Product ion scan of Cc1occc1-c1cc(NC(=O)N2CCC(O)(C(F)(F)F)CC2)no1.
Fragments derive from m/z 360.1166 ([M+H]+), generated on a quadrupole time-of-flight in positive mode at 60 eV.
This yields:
170.0782 / 34 "C6H11F3NO+"
152.0683 / 43 "C6H9F3N+"
150.0527 / 10 "C6H7F3N+"
135.0531 / 12
135.0419 / 27 "C6H6F3+"
132.0622 / 65 "C6H8F2N+"
125.0200 / 21
120.0447 / 36 "C7H6NO+"
115.0383 / 12
115.0355 / 81 "C6H5F2+"
110.0408 / 10
109.0285 / 100 "C6H5O2+"
103.0358 / 32 "C5H5F2+"
95.0299 / 15 "C3H5F2O+"
92.0494 / 32 "C6H6N+"
77.0199 / 54 "C3H3F2+"
CCS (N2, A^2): 181.1
